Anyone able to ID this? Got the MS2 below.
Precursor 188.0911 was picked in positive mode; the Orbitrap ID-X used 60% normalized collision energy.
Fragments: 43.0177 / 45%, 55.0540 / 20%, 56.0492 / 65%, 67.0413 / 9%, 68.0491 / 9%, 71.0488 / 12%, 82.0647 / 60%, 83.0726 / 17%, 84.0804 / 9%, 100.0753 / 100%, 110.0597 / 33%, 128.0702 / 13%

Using [M+H]+, the arithmetic 188.0911 - 1.0073 gives 187.0838 Da for M.
For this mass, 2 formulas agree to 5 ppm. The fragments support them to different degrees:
C8H13NO4 -3.4 ppm, 100%
C9H14FNS +3.9 ppm, 48%
The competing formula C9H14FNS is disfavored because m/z 100.0753, explained by C8H13NO4 as C5H10NO+, is not a subformula ion of it.
Fragment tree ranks C8H13NO4 first (-3.4 ppm, RDBE 3).
Can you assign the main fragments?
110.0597 C6H8NO+, loss of C2H6O3
100.0753 C5H10NO+, loss of C3H4O3
83.0726 C5H9N+, loss of C3H5O4
82.0647 C5H8N+, loss of C3H6O4
56.0492 C3H6N+, loss of C5H8O4
55.0540 C4H7+, loss of C4H7NO4
43.0177 C2H3O+, loss of C6H11NO3
Give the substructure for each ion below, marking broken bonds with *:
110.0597 *CCCN(C*)C(C)=O
Structure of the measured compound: 1-acetyl-3-hydroxypiperidine-3-carboxylic acid, C8H13NO4, CC(=O)N1CCCC(O)(C(=O)O)C1.
